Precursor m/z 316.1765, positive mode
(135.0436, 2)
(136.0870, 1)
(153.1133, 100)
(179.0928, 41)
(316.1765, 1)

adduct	[M+H]+
neutral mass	315.1695
formula	C16H21N5O2
smiles	c1cc(N(C)C)nc(CNC(=O)Nc2ccc(OCC)cc2)n1
instrument	Orbitrap ID-X
collision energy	30% (normalized)
